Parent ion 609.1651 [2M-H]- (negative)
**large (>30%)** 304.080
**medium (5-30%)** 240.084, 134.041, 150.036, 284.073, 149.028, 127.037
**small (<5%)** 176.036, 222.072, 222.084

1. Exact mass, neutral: 305.0863
2. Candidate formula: C16H13F2NO3
3. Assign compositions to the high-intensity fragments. 284.073 C16H11FNO3-; 150.036 C8H5FNO-; 134.041 C8H5FN-
4. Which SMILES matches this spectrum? O=C(Cc1ccc(F)cc1F)NCc1cccc(C(=O)O)c1
5. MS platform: Bruker timsTOF Pro 2
6. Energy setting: stepped 20/40/60 eV
7. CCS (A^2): 235.4
